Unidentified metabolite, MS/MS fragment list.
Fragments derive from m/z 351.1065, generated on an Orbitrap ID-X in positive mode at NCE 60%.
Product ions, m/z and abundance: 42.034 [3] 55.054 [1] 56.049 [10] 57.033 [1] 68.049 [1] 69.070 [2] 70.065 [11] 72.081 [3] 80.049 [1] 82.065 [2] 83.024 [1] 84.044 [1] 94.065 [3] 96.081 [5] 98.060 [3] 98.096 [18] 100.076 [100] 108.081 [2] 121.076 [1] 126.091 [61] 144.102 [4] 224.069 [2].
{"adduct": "[M+H]+", "formula": "C11H19N4O7P", "smiles": "Cc1ncc([N+](=O)[O-])n1CC(CN1CCOCC1)OP(=O)(O)O", "name": "Dextrorotation nimorazole phosphate ester"}
